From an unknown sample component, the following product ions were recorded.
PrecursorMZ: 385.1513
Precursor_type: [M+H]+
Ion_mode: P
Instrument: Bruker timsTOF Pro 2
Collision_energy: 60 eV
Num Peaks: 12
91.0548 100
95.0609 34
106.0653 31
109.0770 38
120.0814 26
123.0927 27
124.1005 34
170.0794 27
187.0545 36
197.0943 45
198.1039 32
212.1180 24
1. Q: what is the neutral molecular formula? C17H22F2N4O2S
2. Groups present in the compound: tertiary amine, aniline nitrogen, sulfonamide, benzene ring, pyrazole
3. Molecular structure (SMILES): CCn1nc(C)c(S(=O)(=O)Nc2ccc3c(c2)CN(CC(F)F)C3)c1C
